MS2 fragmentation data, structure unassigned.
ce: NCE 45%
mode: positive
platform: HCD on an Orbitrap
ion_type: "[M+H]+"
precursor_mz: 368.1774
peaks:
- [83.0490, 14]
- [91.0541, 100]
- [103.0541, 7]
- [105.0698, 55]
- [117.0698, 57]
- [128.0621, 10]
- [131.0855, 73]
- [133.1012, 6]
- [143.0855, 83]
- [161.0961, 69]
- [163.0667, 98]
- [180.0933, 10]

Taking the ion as [M+H]+, the neutral mass is 368.1774 - 1.0073 = 367.1701 Da.
Tolerance 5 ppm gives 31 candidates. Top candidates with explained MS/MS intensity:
C22H26NO2P 0.0 ppm, 100%
C21H22FN3O2 +1.4 ppm, 100%
C18H23F2N3O3 -1.7 ppm, 100%
C19H27FNO3P -3.1 ppm, 100%
C16H23ClFN7 +3.7 ppm, 98%
Fragments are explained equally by C21H22FN3O2 and C22H26NO2P; identified formula C21H22FN3O2 (+1.4 ppm, RDBE 12).
Fragment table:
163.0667 C9H8FN2+, loss of C12H15NO2
161.0961 C11H13O+, loss of C10H10FN3O
143.0855 C11H11+, loss of C10H12FN3O2
131.0855 C10H11+, loss of C11H12FN3O2
117.0698 C9H9+, loss of C12H14FN3O2
105.0698 C8H9+, loss of C13H14FN3O2
91.0541 C7H7+, loss of C14H16FN3O2
Substructures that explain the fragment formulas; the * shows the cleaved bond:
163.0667 *Cc1nc2cc(F)ccc2n1C
161.0961 *C1(c2ccccc2)CCOCC1
The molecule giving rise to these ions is Cn1c(CNC(=O)C2(c3ccccc3)CCOCC2)nc2cc(F)ccc21 (C21H22FN3O2).
